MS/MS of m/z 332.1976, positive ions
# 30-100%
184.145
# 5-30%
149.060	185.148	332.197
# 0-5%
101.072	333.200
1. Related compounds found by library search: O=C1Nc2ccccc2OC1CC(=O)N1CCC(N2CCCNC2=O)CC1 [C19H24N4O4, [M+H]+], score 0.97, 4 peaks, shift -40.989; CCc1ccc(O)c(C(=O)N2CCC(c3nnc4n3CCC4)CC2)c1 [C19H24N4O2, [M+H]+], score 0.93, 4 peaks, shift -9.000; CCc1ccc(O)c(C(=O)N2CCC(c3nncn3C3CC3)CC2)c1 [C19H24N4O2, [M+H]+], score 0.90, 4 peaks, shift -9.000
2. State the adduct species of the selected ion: [M+H]+
3. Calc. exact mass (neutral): 331.1896
4. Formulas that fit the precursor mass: C18H25N3O3 (+2.2 ppm), C16H27F2N3S (+2.9 ppm), C15H29ClF3NO (+4.1 ppm), C14H29F3NO2P (+4.6 ppm), C12H26N7O2P (+5.3 ppm); 24 CHNOPSFCl formulas within 10 ppm
5. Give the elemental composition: C18H25N3O3
6. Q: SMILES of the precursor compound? CCc1ccc(O)c(C(=O)N2CCC(N3CCCNC3=O)CC2)c1
7. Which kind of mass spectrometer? Bruker timsTOF Pro 2
8. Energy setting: 20 eV
9. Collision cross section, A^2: 178.7
